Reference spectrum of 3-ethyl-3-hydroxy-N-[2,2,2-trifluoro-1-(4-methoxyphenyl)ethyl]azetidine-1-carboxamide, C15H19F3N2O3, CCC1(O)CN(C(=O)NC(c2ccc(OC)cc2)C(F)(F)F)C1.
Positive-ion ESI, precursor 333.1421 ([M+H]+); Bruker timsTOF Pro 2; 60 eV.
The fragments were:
strong (> 30 %): m/z 139.0562
medium (5–30 %): m/z 109.0459 / 189.0530
weak (≤ 5 %): m/z 91.0552 / 96.0379
CCS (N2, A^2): 174.6
